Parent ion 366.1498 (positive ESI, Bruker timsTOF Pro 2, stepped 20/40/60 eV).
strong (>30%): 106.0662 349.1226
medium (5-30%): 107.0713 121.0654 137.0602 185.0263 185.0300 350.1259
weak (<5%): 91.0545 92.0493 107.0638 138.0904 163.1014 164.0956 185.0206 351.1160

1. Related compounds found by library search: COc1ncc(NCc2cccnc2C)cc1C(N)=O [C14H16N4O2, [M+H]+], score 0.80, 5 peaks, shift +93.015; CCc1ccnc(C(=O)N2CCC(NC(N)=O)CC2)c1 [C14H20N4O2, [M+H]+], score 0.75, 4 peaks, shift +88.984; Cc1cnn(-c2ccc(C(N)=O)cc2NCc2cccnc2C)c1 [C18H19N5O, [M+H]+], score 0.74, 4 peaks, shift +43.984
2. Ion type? [M+NH4]+
3. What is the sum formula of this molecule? C17H20N2O4S
4. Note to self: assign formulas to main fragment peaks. 349.1226 C17H21N2O4S+; 185.0263 C8H9O3S+; 164.0956 C9H12N2O+; 121.0654 C8H9O+; 106.0662 C7H8N+
5. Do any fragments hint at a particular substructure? 91.0545 = benzyl/tropylium
6. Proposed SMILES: c1(S(=O)(=O)Nc2ccc(CC(=O)NC)cc2)ccc(OC)cc1C
